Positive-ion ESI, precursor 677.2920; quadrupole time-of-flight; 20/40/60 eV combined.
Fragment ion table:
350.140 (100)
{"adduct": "[2M+Na]+", "formula": "C16H25NO4S"}
